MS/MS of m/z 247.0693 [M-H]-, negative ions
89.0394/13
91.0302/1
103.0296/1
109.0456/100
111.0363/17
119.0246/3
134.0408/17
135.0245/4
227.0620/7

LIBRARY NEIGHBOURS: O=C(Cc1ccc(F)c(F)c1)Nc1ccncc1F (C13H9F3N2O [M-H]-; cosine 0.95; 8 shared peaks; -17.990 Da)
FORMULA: C13H10F2N2O
PRECURSOR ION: C13H9F2N2O-
FRAGMENTS: 227.0620 C13H8FN2O-; 134.0408 C8H5FN-; 111.0363 C5H4FN2-; 109.0456 C7H6F-; 89.0394 C7H5-
SMILES: c1(NC(=O)Cc2cccc(F)c2)ccncc1F
INSTRUMENT: Bruker timsTOF Pro 2
COLLISION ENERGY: 40 eV
CCS: 153.8
